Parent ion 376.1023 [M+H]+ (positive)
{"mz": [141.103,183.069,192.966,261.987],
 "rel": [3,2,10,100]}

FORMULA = C18H22BrN3O
FRAGMENTS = 261.987 C12H9BrNO+
SMILES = CNCC1CCN(C(=O)c2ccc(-c3ccccc3Br)n2C)C1
INSTRUMENT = Bruker timsTOF Pro 2
COLLISION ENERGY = 40 eV
CCS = 182.7
